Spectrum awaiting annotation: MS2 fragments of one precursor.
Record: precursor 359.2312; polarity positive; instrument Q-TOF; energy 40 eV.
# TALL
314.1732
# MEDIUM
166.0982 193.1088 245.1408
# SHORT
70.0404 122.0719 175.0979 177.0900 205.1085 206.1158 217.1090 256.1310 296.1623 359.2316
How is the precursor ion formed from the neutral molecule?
[M+H]+
Neutral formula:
C17H26N8O
Substructure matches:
alcohol, tertiary amine, aniline nitrogen, pyrrolidine, pyrimidine
Assigned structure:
CN(C)CC1CC(O)CN1c1cc(NCC2(n3nccn3)CC2)ncn1
